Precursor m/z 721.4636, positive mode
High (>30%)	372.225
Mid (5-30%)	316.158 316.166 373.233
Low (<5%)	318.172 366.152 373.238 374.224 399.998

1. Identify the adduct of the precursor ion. [2M+Na]+
2. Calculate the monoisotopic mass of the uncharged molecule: 349.2365
3. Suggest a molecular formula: C19H31N3O3
4. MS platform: Bruker timsTOF Pro 2
5. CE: 40 eV
6. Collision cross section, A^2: 264.9
